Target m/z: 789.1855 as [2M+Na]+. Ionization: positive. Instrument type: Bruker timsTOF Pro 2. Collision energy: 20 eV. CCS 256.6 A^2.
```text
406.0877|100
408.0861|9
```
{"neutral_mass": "383.0973", "formula": "C16H21N3O4S2"}
